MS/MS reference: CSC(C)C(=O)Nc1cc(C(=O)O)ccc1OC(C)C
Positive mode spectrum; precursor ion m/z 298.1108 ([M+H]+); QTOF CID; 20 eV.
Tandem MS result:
75.027 [17] (C3H7S+)
136.040 [100] (C7H6NO2+)
154.051 [24] (C7H8NO3+)
178.087 [17] (C10H12NO2+)
196.098 [4] (C10H14NO3+)
256.065 [6] (C11H14NO4S+)
